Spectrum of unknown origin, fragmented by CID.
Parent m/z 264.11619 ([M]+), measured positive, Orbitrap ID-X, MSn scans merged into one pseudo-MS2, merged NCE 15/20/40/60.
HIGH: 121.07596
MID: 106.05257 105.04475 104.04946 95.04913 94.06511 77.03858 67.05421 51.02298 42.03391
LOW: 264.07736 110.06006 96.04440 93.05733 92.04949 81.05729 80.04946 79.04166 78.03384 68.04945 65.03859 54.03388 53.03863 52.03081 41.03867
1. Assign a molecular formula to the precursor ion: C13H18N3OS+
2. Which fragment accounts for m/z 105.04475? C6H5N2+
3. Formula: C13H18N3OS+
4. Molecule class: Organoheterocyclic compounds > Pyridines and derivatives > Aminopyridines and derivatives
5. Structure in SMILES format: Cc1ccc(C[n+]2csc(CCO)c2C)c(N)n1
